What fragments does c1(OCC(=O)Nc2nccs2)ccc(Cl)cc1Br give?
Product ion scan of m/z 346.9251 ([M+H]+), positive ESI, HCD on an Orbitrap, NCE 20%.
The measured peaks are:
small peaks, below 5% at m/z 109.044,268.007,328.914.
mid-size peaks, 5-30% at m/z 100.008,101.016,113.016,126.995,141.011.
big peaks, above 30% of base peak at m/z 142.019,346.925.
